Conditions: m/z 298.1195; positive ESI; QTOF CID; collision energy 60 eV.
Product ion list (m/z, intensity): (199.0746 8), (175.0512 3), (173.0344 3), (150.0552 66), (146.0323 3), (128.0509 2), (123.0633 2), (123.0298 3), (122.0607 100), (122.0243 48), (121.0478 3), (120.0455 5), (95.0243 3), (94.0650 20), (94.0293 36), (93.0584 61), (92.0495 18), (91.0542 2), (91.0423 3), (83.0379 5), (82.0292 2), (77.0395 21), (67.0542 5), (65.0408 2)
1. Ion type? [M+H]+
2. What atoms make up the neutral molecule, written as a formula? C16H15N3O3
3. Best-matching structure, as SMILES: c1(C2CCC2)nc(-c2nc(-c3cccc(OC)c3)no2)co1
4. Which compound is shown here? 5-(2-cyclobutyl-1,3-oxazol-4-yl)-3-(3-methoxyphenyl)-1,2,4-oxadiazole
